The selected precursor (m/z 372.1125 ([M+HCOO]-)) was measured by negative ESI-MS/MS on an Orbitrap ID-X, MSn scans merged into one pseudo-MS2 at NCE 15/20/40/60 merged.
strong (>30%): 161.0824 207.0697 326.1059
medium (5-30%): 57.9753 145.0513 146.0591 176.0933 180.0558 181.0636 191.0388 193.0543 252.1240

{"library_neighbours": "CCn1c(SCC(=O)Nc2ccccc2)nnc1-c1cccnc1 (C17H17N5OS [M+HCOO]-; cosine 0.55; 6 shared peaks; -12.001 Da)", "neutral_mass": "327.1154", "formula": "C16H17N5OS", "neutral_losses": "CH2O2 (formic acid from the adduct) to 326.1059", "smiles": "c12ccc(SCC(=O)Nc3ccccc3)nn1c(C(C)C)nn2"}
